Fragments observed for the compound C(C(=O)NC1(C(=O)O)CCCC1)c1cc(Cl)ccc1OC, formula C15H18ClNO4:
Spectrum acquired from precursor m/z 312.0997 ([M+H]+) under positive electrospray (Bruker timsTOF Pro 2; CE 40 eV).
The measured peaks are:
84.081 589 C5H10N+
89.040 44 C7H5+
91.055 66 C7H7+
125.016 750 C7H6Cl+
127.032 112 C7H8Cl+
130.087 96 C6H12NO2+
153.022 29
155.026 999 C8H8ClO+
Ion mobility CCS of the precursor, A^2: 170.5
